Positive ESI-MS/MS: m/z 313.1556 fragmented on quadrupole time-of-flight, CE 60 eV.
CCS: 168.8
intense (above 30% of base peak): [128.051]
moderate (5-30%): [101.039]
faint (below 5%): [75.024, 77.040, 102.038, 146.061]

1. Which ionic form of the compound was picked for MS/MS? [M+H]+
2. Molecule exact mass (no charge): 312.1474
3. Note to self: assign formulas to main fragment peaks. 128.051 C9H6N+
4. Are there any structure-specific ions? 77.040 = phenyl
5. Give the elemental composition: C18H20N2O3
6. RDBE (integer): 10
7. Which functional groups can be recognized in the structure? carboxylic acid; amide; benzene ring; pyridine; piperidine
8. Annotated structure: O=C(O)CCC1CCCN(C(=O)c2nccc3ccccc23)C1
